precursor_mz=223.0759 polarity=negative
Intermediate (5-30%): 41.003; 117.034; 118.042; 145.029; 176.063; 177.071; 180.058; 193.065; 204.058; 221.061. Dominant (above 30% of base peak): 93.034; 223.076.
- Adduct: [M-H]-
- Which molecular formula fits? C15H12O2
- Product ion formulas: 177.071 C14H9-; 145.029 C9H5O2-; 118.042 C8H6O-; 117.034 C8H5O-; 93.034 C6H5O-
- What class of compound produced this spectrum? Phenylpropanoids and polyketides > Linear 1,3-diarylpropanoids > Chalcones and dihydrochalcones
- What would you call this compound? 4-Hydroxychalcone
- Compound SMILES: O=C(C=Cc1ccc(O)cc1)c1ccccc1
- Instrument: Orbitrap ID-X
- Energy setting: NCE 45%
